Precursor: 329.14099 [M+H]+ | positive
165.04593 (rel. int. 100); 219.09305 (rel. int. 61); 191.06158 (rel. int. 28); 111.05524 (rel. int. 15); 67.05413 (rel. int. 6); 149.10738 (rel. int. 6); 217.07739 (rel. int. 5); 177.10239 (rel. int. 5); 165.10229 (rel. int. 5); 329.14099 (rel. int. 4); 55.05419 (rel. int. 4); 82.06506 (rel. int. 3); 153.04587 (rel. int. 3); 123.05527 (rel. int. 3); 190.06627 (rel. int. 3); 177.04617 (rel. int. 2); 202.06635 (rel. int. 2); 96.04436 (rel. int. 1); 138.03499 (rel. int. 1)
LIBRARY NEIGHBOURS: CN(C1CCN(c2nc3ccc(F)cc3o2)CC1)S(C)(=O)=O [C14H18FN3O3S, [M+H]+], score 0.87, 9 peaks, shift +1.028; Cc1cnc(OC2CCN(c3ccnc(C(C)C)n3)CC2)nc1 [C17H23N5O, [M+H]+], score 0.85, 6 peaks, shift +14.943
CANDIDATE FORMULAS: C17H17FN4O2 (+0.5 ppm), C10H17FN10S (-1.6 ppm), C16H24O5S (-2.2 ppm), C14H18F2N4O3 (-3.0 ppm), C9H24N6O3S2 (-4.3 ppm); 24 CHNOPSFCl formulas within 5 ppm
FORMULA: C17H17FN4O2
FRAGMENTS: 219.09305 C12H12FN2O+; 217.07739 C12H10FN2O+; 191.06158 C10H8FN2O+; 177.10239 C10H13N2O+; 165.04593 C8H6FN2O+; 149.10738 C9H13N2+; 111.05524 C5H7N2O+; 67.05413 C5H7+
RDBE: 11
SMILES: O(CC1CCN(c2nc3ccc(F)cc3o2)C1)c1ccc(C)nn1
INSTRUMENT: Orbitrap ID-X
COLLISION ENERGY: 45% (normalized)
